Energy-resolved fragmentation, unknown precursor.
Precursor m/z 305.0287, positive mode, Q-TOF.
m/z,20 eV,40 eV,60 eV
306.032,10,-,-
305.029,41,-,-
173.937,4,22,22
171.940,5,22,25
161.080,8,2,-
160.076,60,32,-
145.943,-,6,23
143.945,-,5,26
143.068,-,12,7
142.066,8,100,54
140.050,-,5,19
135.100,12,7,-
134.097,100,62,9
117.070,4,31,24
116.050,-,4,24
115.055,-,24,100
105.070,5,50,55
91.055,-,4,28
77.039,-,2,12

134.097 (C9H12N+) rules the low-energy spectrum, and 115.055 (C9H7+) rules the high-energy one.
Q: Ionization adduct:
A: [M+H]+
Q: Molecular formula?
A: C14H13BrN2O
Q: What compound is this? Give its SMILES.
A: O=C(c1cc(Br)c[nH]1)N1CCc2ccccc2C1
